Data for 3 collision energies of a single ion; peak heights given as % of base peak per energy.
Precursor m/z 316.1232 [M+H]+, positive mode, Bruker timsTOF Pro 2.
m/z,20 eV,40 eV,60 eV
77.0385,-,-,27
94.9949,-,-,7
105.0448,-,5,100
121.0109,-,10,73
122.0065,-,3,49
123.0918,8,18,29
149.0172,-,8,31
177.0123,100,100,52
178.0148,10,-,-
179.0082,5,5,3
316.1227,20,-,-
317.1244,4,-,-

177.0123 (C8H5N2OS+) is most intense at low collision energy but is overtaken by 105.0448 (C6H5N2+) at high collision energy.
Determine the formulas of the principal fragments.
177.0123 C8H5N2OS+; 149.0172 C7H5N2S+; 123.0918 C7H11N2+; 122.0065 C6H4NS+; 105.0448 C6H5N2+
Composition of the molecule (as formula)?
C15H17N5OS
2D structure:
Cc1n[nH]c(C)c1CCNC(=O)c1ccc(-c2cc[nH]n2)s1
